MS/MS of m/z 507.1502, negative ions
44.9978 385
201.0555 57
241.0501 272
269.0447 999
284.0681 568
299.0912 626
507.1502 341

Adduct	[M+HCOO]-
Neutral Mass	462.1526
Formula	C23H26O10
Precursor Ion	C24H27O12-
Np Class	Shikimates and Phenylpropanoids / Isoflavonoids
Smiles	c12c(ccc(OC)c1OC)C1COc3cc(OC4OC(CO)C(O)C(O)C4O)ccc3C1O2
Name	Methylnissolin-3-O-glucoside
Instrument	Orbitrap ID-X, MSn scans merged into one pseudo-MS2
Collision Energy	NCE 15/20/40/60 merged
